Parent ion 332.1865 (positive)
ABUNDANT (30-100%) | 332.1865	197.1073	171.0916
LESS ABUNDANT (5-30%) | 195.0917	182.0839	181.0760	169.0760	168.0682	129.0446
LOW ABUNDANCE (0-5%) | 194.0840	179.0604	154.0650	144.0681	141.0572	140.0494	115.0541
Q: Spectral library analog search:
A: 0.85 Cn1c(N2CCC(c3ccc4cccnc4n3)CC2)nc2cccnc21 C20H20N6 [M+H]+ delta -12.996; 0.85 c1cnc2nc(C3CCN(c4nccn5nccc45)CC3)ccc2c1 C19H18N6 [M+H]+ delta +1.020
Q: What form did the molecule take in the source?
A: [M+H]+
Q: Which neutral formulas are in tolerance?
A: C12H22F5N5 (-0.9 ppm), C20H21N5 (-1.4 ppm), C11H27ClFN5O3 (+1.7 ppm), C10H27FN5O4P (+2.3 ppm); 14 CHNOPSFCl formulas within 5 ppm
Q: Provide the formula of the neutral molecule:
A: C20H21N5
Q: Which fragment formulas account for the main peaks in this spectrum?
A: 197.1073 C13H13N2+; 195.0917 C13H11N2+; 182.0839 C12H10N2+; 181.0760 C12H9N2+; 171.0916 C11H11N2+; 169.0760 C11H9N2+; 168.0682 C11H8N2+; 129.0446 C8H5N2+
Q: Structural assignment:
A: c1cnc2nc(C3CCN(c4ccnc(C5CC5)n4)CC3)ccc2c1
Q: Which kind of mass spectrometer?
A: Orbitrap ID-X, MSn scans merged into one pseudo-MS2
Q: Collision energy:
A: NCE 20/40/60 merged
